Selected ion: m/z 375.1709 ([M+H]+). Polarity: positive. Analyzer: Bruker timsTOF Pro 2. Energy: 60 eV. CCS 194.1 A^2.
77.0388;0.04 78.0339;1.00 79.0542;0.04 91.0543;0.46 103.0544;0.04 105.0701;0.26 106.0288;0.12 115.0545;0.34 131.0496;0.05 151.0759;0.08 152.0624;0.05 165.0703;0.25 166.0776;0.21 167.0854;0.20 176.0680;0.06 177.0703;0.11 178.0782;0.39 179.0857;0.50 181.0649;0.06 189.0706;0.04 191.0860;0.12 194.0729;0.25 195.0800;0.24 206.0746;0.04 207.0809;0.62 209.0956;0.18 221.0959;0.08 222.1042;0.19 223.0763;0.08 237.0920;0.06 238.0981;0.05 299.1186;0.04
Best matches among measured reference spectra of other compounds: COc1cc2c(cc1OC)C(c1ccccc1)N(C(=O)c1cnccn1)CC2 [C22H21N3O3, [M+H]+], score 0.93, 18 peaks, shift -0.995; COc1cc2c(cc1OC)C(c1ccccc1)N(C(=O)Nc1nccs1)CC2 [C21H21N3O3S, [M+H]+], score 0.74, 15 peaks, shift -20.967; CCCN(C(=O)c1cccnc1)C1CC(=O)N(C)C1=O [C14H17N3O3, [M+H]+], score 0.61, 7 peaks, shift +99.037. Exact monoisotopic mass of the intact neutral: 374.1630. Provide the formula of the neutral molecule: C23H22N2O3. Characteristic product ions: 91.0543 = benzyl/tropylium. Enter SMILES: COc1cc2c(cc1OC)C(c1ccccc1)N(C(=O)c1ccccn1)CC2.
